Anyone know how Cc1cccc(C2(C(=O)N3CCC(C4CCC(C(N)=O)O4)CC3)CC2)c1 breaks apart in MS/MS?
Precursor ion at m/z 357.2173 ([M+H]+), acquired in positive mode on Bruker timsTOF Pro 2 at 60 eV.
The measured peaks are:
+ 0-5%	77.0392,103.0548
++ 5-30%	105.0704,128.0628,129.0706
+++ 30-100%	91.0550,115.0548,116.0626,131.0861
